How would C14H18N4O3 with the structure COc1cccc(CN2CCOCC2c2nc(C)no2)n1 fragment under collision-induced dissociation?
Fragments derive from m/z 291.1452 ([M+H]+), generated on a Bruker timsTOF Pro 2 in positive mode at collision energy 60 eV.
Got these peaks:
(70.029,25) C3H4NO+,(77.039,52) C6H5+,(79.042,51) C5H5N+,(79.054,20),(80.050,34) C5H6N+,(85.053,100),(91.042,32) C6H5N+,(92.050,34) C6H6N+,(94.066,34) C6H8N+,(107.037,41),(108.044,34) C6H6NO+,(122.060,88) C7H8NO+,(123.068,91),(134.061,25) C8H8NO+,(136.071,31),(151.087,24) C8H11N2O+
Ion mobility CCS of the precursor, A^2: 162.4
